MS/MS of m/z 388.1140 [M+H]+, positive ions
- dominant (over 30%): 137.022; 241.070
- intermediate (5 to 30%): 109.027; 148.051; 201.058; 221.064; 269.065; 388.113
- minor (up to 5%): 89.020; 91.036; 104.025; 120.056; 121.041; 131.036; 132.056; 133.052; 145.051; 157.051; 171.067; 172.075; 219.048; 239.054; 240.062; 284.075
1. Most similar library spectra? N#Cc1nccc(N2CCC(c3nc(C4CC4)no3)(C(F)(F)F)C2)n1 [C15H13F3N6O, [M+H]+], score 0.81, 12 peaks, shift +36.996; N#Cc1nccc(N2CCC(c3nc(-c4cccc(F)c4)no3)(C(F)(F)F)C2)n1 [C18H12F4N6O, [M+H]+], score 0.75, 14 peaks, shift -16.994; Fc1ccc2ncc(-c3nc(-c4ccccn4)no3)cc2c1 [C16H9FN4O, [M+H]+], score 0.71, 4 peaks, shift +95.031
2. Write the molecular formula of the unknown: C17H12F3N7O
3. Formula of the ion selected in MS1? C17H13F3N7O+
4. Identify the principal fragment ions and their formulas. 241.070 C10H8F3N4+; 201.058 C10H6FN4+; 148.051 C7H6N3O+
5. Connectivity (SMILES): N#Cc1nccc(N2CCC(c3nc(-c4cccnc4)no3)(C(F)(F)F)C2)n1
6. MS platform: Bruker timsTOF Pro 2
7. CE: 40 eV
8. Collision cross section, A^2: 178.2
